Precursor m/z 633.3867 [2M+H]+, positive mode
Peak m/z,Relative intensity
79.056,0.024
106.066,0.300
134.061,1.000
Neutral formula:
C17H24N4O2
Can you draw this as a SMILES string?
CC(C)N1C(=O)NC2CN(C(=O)c3cc[nH]c3C3CC3)CCC21
MS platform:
Bruker timsTOF Pro 2
Collision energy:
60 eV
Collision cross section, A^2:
242.9
